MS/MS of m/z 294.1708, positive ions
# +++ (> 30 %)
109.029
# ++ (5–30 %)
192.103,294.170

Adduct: [M+H]+
Formula: C16H23NO4
Precursor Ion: C16H24NO4+
Fragments: 192.103 C11H14NO2+, 109.029 C6H5O2+
Groups: amide, piperidine, furan
Smiles: Cc1occc1C(=O)N1CCC(OCC2CCOC2)CC1
Name: 1-(2-methylfuran-3-carbonyl)-4-[(oxolan-3-yl)methoxy]piperidine
Instrument: Bruker timsTOF Pro 2
Collision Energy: stepped 20/40/60 eV
Ccs: 160.0
